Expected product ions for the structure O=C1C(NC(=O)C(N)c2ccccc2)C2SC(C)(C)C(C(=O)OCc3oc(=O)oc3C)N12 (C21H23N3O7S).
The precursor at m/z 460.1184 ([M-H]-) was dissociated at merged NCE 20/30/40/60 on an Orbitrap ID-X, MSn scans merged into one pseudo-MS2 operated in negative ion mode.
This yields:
dominant [>30%] at m/z 207.0588 [C10H11N2OS-], 74.0067 [C2H4NS-], 189.0661 [C10H9N2O2-], 173.0476.
intermediate [5-30%] at m/z 95.0246 [C4H3N2O-], 274.0825 [C13H12N3O4-], 41.9982 [CNO-], 72.0088, 116.0502 [C8H6N-], 71.9910 [C2H2NS-], 256.0718 [C13H10N3O3-], 72.9989 [C2H3NS-].
